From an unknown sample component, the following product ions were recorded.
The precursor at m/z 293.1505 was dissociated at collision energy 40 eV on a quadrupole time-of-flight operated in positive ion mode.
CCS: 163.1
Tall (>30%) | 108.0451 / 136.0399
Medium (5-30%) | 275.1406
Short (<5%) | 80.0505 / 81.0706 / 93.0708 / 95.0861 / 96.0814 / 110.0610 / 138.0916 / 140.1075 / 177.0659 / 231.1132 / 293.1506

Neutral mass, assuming [M+H]+: 293.1505 - 1.0073 = 292.1432 Da.
10 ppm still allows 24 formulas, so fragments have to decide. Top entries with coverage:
C8H20N8O2S +0.8 ppm, 81%
C15H20N2O4 +3.1 ppm, 100%
C13H17FN6O -5.4 ppm, 81%
C9H21N6O3P +6.7 ppm, 81%
Highest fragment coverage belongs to C15H20N2O4, which deviates by +3.1 ppm and has RDBE 7.
Fragment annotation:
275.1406 C15H19N2O3+, loss of water (H2O)
136.0399 C7H6NO2+, loss of C8H15NO2
110.0610 C6H8NO+, loss of C9H13NO3
108.0451 C6H6NO+, loss of C9H15NO3
96.0814 C6H10N+, loss of C9H11NO4
These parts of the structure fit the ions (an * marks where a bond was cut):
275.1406 *C(=O)CCC1CCCN(C(=O)c2cccc(=O)n2C)C1
136.0399 *C(=O)c1cccc(=O)n1C
110.0610 *c1cccc(=O)n1C
108.0451 *c1cccc(=O)n1C
What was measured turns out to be Cn1c(C(=O)N2CCCC(CCC(=O)O)C2)cccc1=O, i.e. C15H20N2O4.
